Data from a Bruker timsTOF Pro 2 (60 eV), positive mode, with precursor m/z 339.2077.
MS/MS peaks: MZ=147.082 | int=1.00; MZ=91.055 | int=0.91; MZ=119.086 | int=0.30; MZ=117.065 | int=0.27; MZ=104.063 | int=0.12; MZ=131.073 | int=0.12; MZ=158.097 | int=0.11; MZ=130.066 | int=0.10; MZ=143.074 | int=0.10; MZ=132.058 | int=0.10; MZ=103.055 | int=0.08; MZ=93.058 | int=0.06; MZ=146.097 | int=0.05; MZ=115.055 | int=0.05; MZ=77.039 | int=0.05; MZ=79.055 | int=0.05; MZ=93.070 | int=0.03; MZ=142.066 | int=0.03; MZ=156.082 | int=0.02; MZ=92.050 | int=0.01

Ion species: [M+H]+. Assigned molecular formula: C21H26N2O2. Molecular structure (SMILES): CC(C)c1ccc(C(=O)N2CCC(O)(Cc3ccccn3)CC2)cc1.
